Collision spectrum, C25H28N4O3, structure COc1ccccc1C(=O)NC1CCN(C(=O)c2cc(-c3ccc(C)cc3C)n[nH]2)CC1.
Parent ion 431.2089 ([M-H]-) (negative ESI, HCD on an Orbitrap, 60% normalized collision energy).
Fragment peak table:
**High (above 30% of base peak)** 41.9980 [CNO-] / 93.0339 [C6H5O-]
**Mid (5-30%)** 54.0343 [C3H4N-] / 118.0292 [C7H4NO-] / 136.0397 / 190.0864 [C11H12NO2-]
**Low (below 5%)** 135.0445 [C8H7O2-] / 162.0552
